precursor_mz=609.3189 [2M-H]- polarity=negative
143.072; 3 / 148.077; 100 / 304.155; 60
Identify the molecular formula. C17H23NO4. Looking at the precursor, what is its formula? C34H45N2O8-. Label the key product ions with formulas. 304.155 C17H22NO4-, 148.077 C9H10NO-. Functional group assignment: carboxylic acid; amide; benzene ring. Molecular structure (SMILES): Cc1ccc(C)c(C(=O)NCC(C(=O)O)C2CCOCC2)c1. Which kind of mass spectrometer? Bruker timsTOF Pro 2. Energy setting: 60 eV. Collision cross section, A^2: 243.3.
